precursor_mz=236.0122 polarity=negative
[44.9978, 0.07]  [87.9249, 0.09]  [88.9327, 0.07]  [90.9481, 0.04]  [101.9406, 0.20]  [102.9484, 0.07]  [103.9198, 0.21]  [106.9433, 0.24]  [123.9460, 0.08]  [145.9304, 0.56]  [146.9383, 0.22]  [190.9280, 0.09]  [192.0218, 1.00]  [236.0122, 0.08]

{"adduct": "[M-H]-", "formula": "C11H8ClNO3", "precursor_ion": "C11H7ClNO3-", "instrument": "Orbitrap ID-X", "collision_energy": "20% (normalized)"}
